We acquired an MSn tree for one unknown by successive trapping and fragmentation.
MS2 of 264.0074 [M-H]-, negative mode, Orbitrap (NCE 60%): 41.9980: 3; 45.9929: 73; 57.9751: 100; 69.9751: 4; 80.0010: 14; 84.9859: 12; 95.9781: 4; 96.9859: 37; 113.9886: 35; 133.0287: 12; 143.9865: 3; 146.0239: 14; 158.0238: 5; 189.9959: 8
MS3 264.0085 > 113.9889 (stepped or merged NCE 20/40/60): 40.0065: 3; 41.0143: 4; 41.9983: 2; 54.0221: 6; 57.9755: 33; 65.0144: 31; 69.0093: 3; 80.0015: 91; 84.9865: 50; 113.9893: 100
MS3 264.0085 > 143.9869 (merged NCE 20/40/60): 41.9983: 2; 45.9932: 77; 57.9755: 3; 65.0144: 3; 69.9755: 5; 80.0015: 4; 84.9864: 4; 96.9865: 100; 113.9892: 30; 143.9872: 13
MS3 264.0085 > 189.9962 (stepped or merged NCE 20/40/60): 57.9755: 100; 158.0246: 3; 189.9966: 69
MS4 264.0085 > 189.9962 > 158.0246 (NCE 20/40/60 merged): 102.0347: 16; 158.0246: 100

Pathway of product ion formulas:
C10H6N3O4S- -(C7H4NO3)-> C3H2N2OS-
C10H6N3O4S- -(C7H4O2)-> C3H2N3O2S-
Which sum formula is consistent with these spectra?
C10H7N3O4S
Propose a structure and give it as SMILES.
O=C(Nc1ncc([N+](=O)[O-])s1)c1ccccc1O
Compound:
Tizoxanide
